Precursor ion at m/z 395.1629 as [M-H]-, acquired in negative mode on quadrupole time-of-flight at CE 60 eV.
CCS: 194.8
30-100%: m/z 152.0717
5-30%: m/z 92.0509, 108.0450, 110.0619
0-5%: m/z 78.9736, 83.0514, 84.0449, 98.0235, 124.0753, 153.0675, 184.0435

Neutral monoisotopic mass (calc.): 396.1719. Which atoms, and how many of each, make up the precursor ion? C19H27N2O5S-. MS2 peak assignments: 184.0435 C8H10NO2S-; 152.0717 C8H10NO2-; 110.0619 C6H8NO-; 108.0450 C6H6NO-; 92.0509 C6H6N-. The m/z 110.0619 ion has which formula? C6H8NO-. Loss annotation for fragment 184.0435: C11H17NO3. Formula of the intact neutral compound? C19H28N2O5S. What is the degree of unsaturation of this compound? 7. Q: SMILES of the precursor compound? CCOC(=O)C1CCN(C(=O)CCNS(=O)(=O)c2cc(C)ccc2C)CC1.
